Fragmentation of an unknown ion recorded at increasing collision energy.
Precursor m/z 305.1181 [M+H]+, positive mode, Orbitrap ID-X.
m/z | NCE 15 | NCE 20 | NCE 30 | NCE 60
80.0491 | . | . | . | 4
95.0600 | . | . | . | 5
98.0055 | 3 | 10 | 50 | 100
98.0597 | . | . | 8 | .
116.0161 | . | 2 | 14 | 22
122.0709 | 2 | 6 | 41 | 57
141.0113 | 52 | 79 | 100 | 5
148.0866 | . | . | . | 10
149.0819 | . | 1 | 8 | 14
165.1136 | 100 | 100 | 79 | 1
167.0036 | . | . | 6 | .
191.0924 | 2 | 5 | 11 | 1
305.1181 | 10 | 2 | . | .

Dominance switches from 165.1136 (C8H13N4+) to 98.0055 (C4H4NS+) across the collision energy range.
1. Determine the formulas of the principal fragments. 191.0924 C9H11N4O+, 165.1136 C8H13N4+, 149.0819 C7H9N4+, 148.0866 C8H10N3+, 141.0113 C5H5N2OS+, 122.0709 C6H8N3+, 98.0055 C4H4NS+
2. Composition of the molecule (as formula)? C13H16N6OS
3. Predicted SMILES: O=C(NCc1nccs1)N1CCN(c2ncccn2)CC1
